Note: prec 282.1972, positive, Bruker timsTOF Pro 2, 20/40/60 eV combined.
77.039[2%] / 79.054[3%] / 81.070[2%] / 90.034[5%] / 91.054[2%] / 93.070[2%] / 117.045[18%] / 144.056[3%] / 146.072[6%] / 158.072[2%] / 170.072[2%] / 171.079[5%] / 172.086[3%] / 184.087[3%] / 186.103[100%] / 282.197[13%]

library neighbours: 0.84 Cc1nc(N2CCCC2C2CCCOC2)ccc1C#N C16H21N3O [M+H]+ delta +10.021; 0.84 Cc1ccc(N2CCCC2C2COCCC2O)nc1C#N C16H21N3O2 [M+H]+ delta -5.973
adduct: [M+H-H2O]+
candidate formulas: C18H25N3O (+2.4 ppm), C16H30NO2P (-3.1 ppm), C17H30ClNO (-3.7 ppm), C8H23F2N9O (+3.8 ppm), C11H22FN9 (+7.6 ppm); 11 CHNOPSFCl formulas within 10 ppm
formula: C18H25N3O
rdbe: 8
smiles: Cc1ccc(N2CCCC2C2CCCCC2(C)O)nc1C#N
